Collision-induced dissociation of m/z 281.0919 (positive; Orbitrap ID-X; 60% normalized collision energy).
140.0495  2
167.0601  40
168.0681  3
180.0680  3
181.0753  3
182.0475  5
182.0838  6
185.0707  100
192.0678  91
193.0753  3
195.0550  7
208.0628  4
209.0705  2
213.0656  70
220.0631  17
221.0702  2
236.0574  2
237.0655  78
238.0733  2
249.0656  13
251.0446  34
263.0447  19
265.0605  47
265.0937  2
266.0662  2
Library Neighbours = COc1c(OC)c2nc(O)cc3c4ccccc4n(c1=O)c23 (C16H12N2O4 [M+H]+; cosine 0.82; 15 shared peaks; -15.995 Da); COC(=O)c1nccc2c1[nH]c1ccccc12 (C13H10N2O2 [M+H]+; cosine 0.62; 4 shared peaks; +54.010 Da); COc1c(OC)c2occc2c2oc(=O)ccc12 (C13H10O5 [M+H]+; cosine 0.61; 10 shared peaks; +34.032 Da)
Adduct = [M+H]+
Formula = C16H12N2O3
Np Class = Alkaloids > Tryptophan alkaloids > Carboline alkaloids
Smiles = COc1c(OC)c2nccc3c4ccccc4n(c1=O)c23
Name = 4,5-DIMETHOXYCANTHIN-6-ONE
